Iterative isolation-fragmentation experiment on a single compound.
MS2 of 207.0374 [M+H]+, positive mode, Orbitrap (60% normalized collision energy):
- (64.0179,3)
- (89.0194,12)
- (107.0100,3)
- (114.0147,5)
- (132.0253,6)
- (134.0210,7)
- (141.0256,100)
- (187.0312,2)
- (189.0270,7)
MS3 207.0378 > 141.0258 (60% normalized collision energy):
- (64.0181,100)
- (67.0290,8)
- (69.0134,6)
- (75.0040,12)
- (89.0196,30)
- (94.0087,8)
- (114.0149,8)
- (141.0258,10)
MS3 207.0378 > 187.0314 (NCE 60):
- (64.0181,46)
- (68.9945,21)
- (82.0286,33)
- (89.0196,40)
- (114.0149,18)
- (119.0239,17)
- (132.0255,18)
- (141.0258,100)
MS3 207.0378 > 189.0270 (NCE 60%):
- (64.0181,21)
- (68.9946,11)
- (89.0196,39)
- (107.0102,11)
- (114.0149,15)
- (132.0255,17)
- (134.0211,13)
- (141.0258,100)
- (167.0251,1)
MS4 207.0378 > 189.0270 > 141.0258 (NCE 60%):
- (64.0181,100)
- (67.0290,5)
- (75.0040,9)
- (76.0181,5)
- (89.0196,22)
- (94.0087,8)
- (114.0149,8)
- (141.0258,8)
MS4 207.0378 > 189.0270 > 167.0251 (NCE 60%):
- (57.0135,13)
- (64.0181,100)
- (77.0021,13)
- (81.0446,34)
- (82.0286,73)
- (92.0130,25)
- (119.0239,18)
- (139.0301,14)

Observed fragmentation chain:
C7H6F3N2O2+ -(CH3FO2)-> C6H3F2N2+
C7H6F3N2O2+ -(FH)-> C7H5F2N2O2+
C7H6F3N2O2+ -(H2O)-> C7H4F3N2O+ -(CHFO)-> C6H3F2N2+
FORMULA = C7H5F3N2O2
SMILES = Nc1nccc(C(F)(F)F)c1C(=O)O
NAME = 2-AMINO-4-(TRIFLUOROMETHYL)NICOTINIC ACID
